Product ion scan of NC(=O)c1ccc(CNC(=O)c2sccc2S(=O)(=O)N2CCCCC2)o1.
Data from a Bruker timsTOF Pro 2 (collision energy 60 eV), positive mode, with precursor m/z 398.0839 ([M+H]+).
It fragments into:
# Big peaks, >30%
124.0394 [C6H6NO2+] / 96.0444 [C5H6NO+] / 81.0337 [C5H5O+] / 79.0180 [C5H3O+]
# Mid-size peaks, 5-30%
174.9523 [C5H3O3S2+] / 109.0280 [C6H5O2+] / 84.0808 [C5H10N+] / 68.0493 [C4H6N+]
